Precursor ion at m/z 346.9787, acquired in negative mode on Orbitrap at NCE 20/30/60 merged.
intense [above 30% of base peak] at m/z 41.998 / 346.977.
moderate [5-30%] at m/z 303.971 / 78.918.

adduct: [M-H]-
neutral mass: 347.9858
formula: C13H9BrN4O3
fragments: 303.971 C12H7BrN3O2-; 78.918 Br-; 41.998 CNO-
neutral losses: CHNO (isocyanic acid) to 303.971
smiles: O=C1CN(N=Cc2ncc(-c3ccc(Br)cc3)o2)C(=O)N1
name: Azumolene
